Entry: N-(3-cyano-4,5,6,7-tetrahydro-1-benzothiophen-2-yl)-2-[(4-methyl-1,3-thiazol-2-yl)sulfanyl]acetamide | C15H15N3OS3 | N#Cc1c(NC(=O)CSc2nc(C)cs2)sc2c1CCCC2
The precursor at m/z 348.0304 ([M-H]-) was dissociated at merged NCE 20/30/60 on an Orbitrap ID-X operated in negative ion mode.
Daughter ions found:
m/z: 348.029; Int: 999 C15H14N3OS3- | m/z: 274.047; Int: 764 | m/z: 202.043; Int: 223 | m/z: 194.009; Int: 555 C9H8NS2- | m/z: 176.040; Int: 93 C9H8N2S- | m/z: 150.038; Int: 158 C8H8NS- | m/z: 129.978; Int: 964 C4H4NS2- | m/z: 113.018; Int: 138 | m/z: 98.007; Int: 217 C4H4NS- | m/z: 57.975; Int: 498 CNS-
